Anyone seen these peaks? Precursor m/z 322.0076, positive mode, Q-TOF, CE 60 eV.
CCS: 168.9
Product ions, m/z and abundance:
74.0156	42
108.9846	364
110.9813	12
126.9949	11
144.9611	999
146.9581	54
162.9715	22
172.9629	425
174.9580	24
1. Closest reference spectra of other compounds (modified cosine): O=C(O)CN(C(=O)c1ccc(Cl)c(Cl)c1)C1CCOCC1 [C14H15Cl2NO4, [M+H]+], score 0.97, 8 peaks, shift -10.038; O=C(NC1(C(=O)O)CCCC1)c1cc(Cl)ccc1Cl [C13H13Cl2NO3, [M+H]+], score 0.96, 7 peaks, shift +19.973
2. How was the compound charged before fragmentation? [M+H]+
3. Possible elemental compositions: C12H13Cl2NO3S (+3.1 ppm), C9H17Cl2NO3S2 (-7.4 ppm), C10H2F2N7O2P (+8.6 ppm), C12H8N3O4PS (+9.4 ppm), C11HF6N3O2 (+9.4 ppm); 84 CHNOPSFCl formulas within 10 ppm
4. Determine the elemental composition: C12H13Cl2NO3S
5. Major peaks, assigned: 144.9611 C6H3Cl2+, 108.9846 C6H2Cl+, 74.0156 C6H2+
6. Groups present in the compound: amide, sulfone, benzene ring, pyrrolidine, aryl chloride
7. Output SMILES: CS(=O)(=O)C1CCN(C(=O)c2cc(Cl)cc(Cl)c2)C1
8. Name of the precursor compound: 1-(3,5-dichlorobenzoyl)-3-methanesulfonylpyrrolidine
